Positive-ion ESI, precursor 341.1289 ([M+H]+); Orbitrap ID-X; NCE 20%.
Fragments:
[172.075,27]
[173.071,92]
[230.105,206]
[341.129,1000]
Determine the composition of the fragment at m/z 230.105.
C13H14N2O2+
Name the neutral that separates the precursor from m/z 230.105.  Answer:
C6H4FO
Identify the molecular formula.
C19H17FN2O3
Double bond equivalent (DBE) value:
12
Which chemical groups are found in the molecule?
amide, benzene ring, pyridine, furan, aryl fluoride
Predicted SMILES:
CC(Oc1ccccc1F)C(=O)NCc1cncc(-c2ccco2)c1
